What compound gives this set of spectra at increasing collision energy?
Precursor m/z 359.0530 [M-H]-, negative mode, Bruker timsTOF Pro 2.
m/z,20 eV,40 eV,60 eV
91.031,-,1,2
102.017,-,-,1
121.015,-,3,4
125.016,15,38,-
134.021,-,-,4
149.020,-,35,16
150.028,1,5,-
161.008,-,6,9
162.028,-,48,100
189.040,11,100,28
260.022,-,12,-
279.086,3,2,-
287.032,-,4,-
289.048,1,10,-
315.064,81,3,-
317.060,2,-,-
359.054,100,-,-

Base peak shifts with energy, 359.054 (C14H11ClF3N4O2-) first, then 162.028 (C5H3F3N3-) at the top of the ramp.
FRAGMENTS: 315.064 C13H11ClF3N4-; 289.048 C11H9ClF3N4-; 189.040 C6H4F3N4-; 162.028 C5H3F3N3-
FORMULA: C14H12ClF3N4O2
SMILES: c1(C(=O)O)ccc(Cl)c(CN2CCn3c(nnc3C(F)(F)F)C2)c1
